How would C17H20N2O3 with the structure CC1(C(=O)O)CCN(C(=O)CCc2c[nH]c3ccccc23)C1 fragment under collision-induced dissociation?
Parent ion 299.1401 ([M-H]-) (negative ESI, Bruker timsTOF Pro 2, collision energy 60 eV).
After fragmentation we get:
{(116.051,11) <C8H6N->;(128.072,85) <C6H10NO2->;(129.059,6) <C9H7N->;(142.066,100) <C10H8N->;(144.080,23) <C10H10N->;(153.059,6) <C11H7N->}
